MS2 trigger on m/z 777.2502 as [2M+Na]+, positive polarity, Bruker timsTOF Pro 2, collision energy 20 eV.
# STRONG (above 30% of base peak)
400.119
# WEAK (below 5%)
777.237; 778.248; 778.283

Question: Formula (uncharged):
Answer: C19H23NO5S
